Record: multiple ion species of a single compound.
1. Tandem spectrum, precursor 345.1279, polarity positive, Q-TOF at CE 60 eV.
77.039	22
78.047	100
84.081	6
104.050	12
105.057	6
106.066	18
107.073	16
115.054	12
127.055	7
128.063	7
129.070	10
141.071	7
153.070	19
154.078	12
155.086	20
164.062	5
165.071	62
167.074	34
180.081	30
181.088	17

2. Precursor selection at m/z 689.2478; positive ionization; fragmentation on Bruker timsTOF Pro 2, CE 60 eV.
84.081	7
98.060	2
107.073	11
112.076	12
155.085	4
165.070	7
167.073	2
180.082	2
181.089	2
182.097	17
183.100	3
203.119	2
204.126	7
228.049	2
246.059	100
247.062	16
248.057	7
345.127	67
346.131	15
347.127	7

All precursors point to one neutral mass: 344.1206 from 345.1279 as [M+H]+, 344.1203 from 689.2478 as [2M+H]+.
FORMULA: C18H20N2O3S
FRAGMENTS: from the [M+H]+ precursor, 107.073 C7H9N+, 106.066 C7H8N+, 104.050 C7H6N+, 78.047 C6H6+, 77.039 C6H5+
SMILES: C1CCCN(Cc2cccc(NS(=O)(=O)c3ccccc3)c2)C1=O
NAME: N-{3-[(2-oxopiperidin-1-yl)methyl]phenyl}benzenesulfonamide
